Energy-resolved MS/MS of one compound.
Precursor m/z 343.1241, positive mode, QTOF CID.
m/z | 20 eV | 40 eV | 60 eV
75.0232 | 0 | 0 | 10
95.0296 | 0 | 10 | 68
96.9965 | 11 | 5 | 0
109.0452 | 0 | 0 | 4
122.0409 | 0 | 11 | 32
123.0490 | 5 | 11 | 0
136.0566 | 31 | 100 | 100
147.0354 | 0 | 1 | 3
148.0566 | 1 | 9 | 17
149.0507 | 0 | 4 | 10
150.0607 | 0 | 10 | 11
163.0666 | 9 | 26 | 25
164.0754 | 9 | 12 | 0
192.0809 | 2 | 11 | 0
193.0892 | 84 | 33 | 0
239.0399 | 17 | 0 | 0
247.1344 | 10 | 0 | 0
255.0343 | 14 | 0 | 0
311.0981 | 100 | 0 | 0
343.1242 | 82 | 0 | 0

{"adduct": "[M+H]+", "fragments": "311.0981 C13H16FN4O2S+; 255.0343 C9H8FN4O2S+; 239.0399 C9H8FN4OS+; 123.0490 C4H11O2S+; 95.0296 C6H4F+", "formula": "C14H19FN4O3S", "smiles": "CCC(CS(=O)(=O)Nc1nnn(-c2ccc(F)cc2)c1C)OC"}
